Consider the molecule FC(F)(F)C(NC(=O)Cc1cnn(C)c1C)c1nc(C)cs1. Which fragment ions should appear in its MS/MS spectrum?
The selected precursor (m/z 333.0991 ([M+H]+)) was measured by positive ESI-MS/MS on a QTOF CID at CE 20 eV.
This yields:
Large, over 30%: m/z 333.100 [C13H16F3N4OS+]; 109.076 [C6H9N2+]
Medium, 5 to 30%: m/z 313.093 [C13H15F2N4OS+]; 197.036 [C6H8F3N2S+]; 137.072 [C7H9N2O+]
Small, up to 5%: m/z 180.010 [C6H5F3NS+]
CCS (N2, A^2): 179.8
